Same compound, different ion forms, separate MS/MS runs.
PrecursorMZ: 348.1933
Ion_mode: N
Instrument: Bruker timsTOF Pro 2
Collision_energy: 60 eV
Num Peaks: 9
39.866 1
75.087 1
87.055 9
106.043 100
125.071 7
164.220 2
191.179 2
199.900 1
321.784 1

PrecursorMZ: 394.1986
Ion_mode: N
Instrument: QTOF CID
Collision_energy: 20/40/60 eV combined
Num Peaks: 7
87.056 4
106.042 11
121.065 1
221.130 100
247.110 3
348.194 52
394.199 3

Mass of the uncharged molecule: 349.2006 from 348.1933 as [M-H]-, 349.2004 from 394.1986 as [M+HCOO]-.
FORMULA: C18H27N3O4
FRAGMENTS: from the [M+HCOO]- precursor, 348.194 C18H26N3O4-, 221.130 C12H17N2O2-, 87.056 C3H7N2O-
SMILES: COc1ccc(CCNC(=O)C(C)NC(=O)NCC2CCCO2)cc1
